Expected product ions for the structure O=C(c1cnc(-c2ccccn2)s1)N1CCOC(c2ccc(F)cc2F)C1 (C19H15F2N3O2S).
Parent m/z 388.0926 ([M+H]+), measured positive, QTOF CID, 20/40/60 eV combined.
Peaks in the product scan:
m/z: 388.093 | rel: 100 | label: C19H16F2N3O2S+; m/z: 161.017 | rel: 34 | label: C8H5N2S+; m/z: 189.012 | rel: 25 | label: C9H5N2OS+; m/z: 105.045 | rel: 10; m/z: 122.006 | rel: 6; m/z: 163.033 | rel: 6 | label: C8H7N2S+; m/z: 164.038 | rel: 4; m/z: 78.034 | rel: 3 | label: C5H4N+
Ion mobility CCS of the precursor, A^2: 190.8
